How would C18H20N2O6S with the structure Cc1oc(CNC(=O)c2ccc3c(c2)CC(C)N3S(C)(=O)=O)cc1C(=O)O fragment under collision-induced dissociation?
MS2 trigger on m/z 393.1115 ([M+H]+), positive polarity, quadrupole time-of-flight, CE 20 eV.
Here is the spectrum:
139.039 : 100 "C7H7O3+"
238.054 : 98 "C11H12NO3S+"
240.051 : 6
255.080 : 21 "C11H15N2O3S+"
267.080 : 13 "C12H15N2O3S+"
393.112 : 5 "C18H21N2O6S+"
CCS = 200.7
